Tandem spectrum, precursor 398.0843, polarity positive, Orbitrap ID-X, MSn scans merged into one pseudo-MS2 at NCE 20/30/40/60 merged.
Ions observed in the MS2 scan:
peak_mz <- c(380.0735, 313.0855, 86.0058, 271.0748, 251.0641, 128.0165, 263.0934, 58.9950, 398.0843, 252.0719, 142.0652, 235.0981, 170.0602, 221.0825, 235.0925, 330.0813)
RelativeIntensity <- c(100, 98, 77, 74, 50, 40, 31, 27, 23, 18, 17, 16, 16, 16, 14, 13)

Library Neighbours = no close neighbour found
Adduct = [M+H]+
Neutral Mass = 397.0764
Candidate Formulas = C16H16F5NO3S (-0.2 ppm), C13H21Cl2F4N3S (+0.2 ppm), C19H16ClN5OS (+1.5 ppm), C12H19ClF3NO8 (+4.8 ppm), C18H20ClNO5S (+4.9 ppm); 93 CHNOPSFCl formulas within 5 ppm
Formula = C19H16ClN5OS
Neutral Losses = H2O (water) to 380.0735
Class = Organic nitrogen compounds > Organonitrogen compounds > Amines
Smiles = CC(O)(C#Cc1ccc2c(c1)N(c1nc(N)ncc1Cl)CC2)c1nccs1
